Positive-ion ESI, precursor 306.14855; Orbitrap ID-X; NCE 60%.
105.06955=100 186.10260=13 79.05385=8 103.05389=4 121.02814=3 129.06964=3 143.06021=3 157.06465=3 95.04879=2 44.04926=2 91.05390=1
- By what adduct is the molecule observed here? [M+H]+
- Which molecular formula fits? C20H19NO2
- Label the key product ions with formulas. 129.06964 C10H9+; 105.06955 C8H9+; 103.05389 C8H7+; 79.05385 C6H7+
- Annotation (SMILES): Cc1ccc(CNC(=O)COc2cccc3ccccc23)cc1
